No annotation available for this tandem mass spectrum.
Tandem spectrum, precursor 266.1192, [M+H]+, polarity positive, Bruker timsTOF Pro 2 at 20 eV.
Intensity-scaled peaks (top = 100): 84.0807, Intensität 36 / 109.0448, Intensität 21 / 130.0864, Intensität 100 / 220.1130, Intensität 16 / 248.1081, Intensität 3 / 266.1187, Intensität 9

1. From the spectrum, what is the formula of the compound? C14H16FNO3
2. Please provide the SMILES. O=C(O)C1CCCCN1C(=O)Cc1ccc(F)cc1
